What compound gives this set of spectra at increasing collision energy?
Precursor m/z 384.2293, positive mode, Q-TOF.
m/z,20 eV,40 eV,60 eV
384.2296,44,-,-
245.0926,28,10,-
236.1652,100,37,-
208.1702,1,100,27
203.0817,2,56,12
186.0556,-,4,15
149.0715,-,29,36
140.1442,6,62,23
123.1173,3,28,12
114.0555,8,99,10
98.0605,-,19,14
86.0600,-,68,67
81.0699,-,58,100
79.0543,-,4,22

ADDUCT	[M+H]+
FRAGMENTS	245.0926 C13H13N2O3+; 208.1702 C13H22NO+; 203.0817 C11H11N2O2+; 186.0556 C11H8NO2+; 149.0715 C8H9N2O+; 140.1442 C9H18N+; 123.1173 C9H15+; 98.0605 C5H8NO+
FORMULA	C22H29N3O3
SMILES	COc1ccc(-c2noc(CCCC(=O)N3CCCC4CCCCC43)n2)cc1
